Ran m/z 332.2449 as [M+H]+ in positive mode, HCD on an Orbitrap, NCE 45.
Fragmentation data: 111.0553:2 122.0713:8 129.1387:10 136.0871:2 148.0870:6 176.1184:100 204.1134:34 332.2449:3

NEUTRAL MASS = 331.2372
PRECURSOR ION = C18H30N5O+
FRAGMENTS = 204.1134 C11H14N3O+; 176.1184 C10H14N3+; 129.1387 C7H17N2+
FORMULA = C18H29N5O
RDBE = 7
GROUPS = amide, tertiary amine, aniline nitrogen, piperidine, piperazine, pyrimidine
NAME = 4-METHYL-2-[3-(4-PROPYLPIPERAZINE-1-CARBONYL)PIPERIDIN-1-YL]PYRIMIDINE
SMILES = c1(C)ccnc(N2CCCC(C(=O)N3CCN(CCC)CC3)C2)n1
